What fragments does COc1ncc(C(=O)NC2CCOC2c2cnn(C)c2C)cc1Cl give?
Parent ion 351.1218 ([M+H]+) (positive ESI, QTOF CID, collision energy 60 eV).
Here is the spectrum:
170.0009 (100), 142.0058 (60), 126.9821 (40), 114.0107 (24), 72.9847 (23), 128.9744 (19), 98.9873 (12), 86.9999 (9)
CCS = 188.8
